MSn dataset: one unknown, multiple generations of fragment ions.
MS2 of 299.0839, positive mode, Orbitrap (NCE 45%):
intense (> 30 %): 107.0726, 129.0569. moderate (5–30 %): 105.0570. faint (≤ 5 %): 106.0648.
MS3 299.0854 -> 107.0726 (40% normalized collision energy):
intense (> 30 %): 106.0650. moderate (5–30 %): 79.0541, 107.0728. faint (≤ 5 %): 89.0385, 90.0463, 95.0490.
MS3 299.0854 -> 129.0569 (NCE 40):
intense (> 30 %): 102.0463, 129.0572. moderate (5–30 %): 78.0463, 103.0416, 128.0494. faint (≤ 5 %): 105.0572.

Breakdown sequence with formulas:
C16H15N2O2S+ -(C9H6NO2S)-> C7H9N+
C16H15N2O2S+ -(C7H8NO2S)-> C9H7N+
Q: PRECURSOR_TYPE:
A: [M+H]+
Q: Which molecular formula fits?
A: C16H14N2O2S
Q: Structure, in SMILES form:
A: Cc1ccccc1NS(=O)(=O)c1cccc2ncccc12
Q: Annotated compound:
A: N-(2-methylphenyl)quinoline-5-sulfonamide
